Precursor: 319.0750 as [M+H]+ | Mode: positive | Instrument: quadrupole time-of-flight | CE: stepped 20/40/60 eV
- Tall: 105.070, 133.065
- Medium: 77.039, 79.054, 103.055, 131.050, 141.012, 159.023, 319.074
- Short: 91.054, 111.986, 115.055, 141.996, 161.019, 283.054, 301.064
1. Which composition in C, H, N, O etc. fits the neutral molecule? C15H14N2O4S
2. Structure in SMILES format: c1(C(=O)O)csc(CNC(=O)C2CCOc3ccccc32)n1
